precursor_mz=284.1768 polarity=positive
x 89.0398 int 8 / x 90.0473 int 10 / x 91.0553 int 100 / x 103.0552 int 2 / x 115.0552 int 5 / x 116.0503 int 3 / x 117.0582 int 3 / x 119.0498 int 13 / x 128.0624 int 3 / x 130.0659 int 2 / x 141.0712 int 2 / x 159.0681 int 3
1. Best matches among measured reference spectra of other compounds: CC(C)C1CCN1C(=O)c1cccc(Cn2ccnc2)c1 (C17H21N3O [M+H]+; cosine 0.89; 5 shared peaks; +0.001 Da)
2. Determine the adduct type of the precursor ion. [M+H]+
3. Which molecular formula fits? C17H21N3O
4. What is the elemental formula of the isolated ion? C17H22N3O+
5. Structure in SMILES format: c1cc(Cn2nc(C)cc2C)cc(C(=O)NCC2CC2)c1
6. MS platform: Bruker timsTOF Pro 2
7. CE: 60 eV
